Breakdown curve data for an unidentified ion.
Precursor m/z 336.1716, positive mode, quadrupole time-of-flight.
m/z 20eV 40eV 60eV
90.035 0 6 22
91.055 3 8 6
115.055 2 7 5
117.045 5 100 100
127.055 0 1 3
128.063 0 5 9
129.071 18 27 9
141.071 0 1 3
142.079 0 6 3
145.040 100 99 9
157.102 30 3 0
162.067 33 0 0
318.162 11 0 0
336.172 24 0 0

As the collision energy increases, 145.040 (C8H5N2O+) gives way to 117.045 (C7H5N2+) as the dominant ion.
adduct: [M+H]+
formula: C20H21N3O2
smiles: c12cccn1cnc(C(=O)NCC1(CO)CC(c3ccccc3)C1)c2
